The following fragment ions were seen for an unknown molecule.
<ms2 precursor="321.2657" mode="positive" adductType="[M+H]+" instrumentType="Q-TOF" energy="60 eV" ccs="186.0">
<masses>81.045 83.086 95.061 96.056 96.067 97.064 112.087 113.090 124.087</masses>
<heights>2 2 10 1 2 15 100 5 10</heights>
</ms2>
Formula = C18H32N4O
Smiles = Cc1cc(NC(=O)CNC(C)(C)CC2CCCCCC2)n(C)n1
